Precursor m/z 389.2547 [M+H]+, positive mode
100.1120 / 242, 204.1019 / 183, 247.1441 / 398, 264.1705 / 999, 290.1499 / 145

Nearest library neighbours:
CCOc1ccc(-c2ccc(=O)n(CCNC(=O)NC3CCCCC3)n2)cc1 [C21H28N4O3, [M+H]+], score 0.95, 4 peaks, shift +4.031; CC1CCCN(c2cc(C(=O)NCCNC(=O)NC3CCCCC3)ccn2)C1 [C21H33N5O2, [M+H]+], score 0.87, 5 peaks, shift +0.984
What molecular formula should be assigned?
C21H32N4O3
Calc. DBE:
8
Canonical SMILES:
CC(C)(C)C(=O)Nc1ccc(C(=O)NCCNC(=O)NC2CCCCC2)cc1
Q: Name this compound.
N-(2-(3-cyclohexylureido)ethyl)-4-pivalamidobenzamide
Instrument:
Orbitrap ID-X
Energy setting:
NCE 20
